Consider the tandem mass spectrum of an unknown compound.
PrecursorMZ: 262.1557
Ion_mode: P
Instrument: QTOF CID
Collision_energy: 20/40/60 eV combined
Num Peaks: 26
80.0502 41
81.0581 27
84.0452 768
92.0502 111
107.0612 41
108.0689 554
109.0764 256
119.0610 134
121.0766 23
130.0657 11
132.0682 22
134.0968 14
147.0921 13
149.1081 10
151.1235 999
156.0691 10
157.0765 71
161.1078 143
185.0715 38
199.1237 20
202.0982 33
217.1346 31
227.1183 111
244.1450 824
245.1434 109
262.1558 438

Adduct [M+H]+ -> M = 262.1557 - 1.0073 = 261.1484 Da
Within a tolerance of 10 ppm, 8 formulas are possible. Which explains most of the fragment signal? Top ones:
C7H19N9S 0.0 ppm, 24%
C11H20FN3O3 -1.7 ppm, 61%
C14H19N3O2 +2.7 ppm, 94%
C9H20ClN7 +5.9 ppm, 44%
C7H16FN9O +8.6 ppm, 91%
C7H16FN9O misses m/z 217.1346; C14H19N3O2 gets it as C13H17N2O+.
The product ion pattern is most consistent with C14H19N3O2 (mass error +2.7 ppm, RDBE 7).
What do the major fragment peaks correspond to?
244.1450 C14H18N3O+, loss of water (H2O)
227.1183 C14H15N2O+, loss of H5NO
161.1078 C10H13N2+, loss of C4H7NO2
151.1235 C9H15N2+, loss of C5H5NO2
119.0610 C7H7N2+, loss of C7H13NO2
109.0764 C6H9N2+, loss of C8H11NO2
108.0689 C6H8N2+, loss of C8H12NO2
92.0502 C6H6N+, loss of C8H14N2O2
84.0452 C4H6NO+, loss of C10H14N2O
Cleavage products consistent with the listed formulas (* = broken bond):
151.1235 *Nc1ccccc1NCCC
119.0610 *CNc1ccccc1N*
109.0764 *Nc1ccccc1N*
108.0689 *Nc1ccccc1N*
Structure: CCCNc1ccccc1NC(=O)C1CCC(=O)N1 (C14H19N3O2).
